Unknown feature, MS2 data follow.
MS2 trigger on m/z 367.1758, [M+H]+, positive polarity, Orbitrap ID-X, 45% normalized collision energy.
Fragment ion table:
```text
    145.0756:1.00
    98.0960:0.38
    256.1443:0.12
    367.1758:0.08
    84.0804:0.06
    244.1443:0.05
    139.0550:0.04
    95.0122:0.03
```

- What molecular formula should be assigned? C20H22N4O3
- Putative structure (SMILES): O=C(NCc1nc2ccccc2n1CC(=O)N1CCCCC1)c1ccco1
